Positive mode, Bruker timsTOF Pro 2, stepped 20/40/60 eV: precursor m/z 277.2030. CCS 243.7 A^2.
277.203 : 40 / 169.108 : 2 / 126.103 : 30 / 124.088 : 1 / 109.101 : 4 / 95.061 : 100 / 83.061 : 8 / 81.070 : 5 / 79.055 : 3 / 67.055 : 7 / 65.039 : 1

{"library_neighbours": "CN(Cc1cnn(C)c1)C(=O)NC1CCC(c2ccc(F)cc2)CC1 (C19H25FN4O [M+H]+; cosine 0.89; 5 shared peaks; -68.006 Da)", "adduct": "[M+H]+", "neutral_mass": "276.1950", "candidate_formulas": "C12H25FN4O2 (-1.6 ppm), C15H24N4O (+2.6 ppm), C13H29N2O2P (-3.4 ppm), C14H29ClN2O (-4.0 ppm), C14H28O5 (+7.4 ppm); 8 CHNOPSFCl formulas within 10 ppm", "formula": "C15H24N4O", "fragments": "126.103 C6H12N3+, 109.101 C8H13+, 95.061 C5H7N2+, 83.061 C4H7N2+, 81.070 C6H9+, 79.055 C6H7+, 67.055 C5H7+", "smiles": "CN(Cc1ccn(C)n1)C(=O)NC(C1CCC1)C1CC1", "name": "3-[cyclobutyl(cyclopropyl)methyl]-1-methyl-1-[(1-methyl-1H-pyrazol-3-yl)methyl]urea"}
